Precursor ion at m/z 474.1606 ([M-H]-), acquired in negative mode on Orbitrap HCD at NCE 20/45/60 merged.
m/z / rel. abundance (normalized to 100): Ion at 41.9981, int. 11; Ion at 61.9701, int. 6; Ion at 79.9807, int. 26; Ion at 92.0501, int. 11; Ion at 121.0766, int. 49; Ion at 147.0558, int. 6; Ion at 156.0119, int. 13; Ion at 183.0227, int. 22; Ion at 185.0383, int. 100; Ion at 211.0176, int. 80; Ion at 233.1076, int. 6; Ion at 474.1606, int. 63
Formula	C25H25N5O3S
Fragments	211.0176 C8H7N2O3S-; 185.0383 C7H9N2O2S-; 183.0227 C7H7N2O2S-; 121.0766 C7H9N2-; 79.9807 H2NO2S-
Groups	sulfonamide; urea; benzene ring; pyrazole
Smiles	n1(Cc2ccccc2)cc(CNC(=O)NCc2cccc(S(N)(=O)=O)c2)c(-c2ccccc2)n1
